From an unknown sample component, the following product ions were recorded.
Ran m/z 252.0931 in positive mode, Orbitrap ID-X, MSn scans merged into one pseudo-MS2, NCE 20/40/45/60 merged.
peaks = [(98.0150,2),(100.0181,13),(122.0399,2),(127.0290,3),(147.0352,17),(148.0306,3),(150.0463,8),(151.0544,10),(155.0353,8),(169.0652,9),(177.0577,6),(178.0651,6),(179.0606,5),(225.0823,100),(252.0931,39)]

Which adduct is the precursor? [M+H-H2O]+
What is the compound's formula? C15H12FN3O
Annotated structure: NC1N=C(c2ccccc2)c2cccc(F)c2NC1=O
